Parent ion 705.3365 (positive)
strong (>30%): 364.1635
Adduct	[2M+Na]+
Formula	C19H23N3O3
Fragments	364.1635 C19H23N3NaO3+
Instrument	Bruker timsTOF Pro 2
Collision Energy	stepped 20/40/60 eV
Ccs	264.1
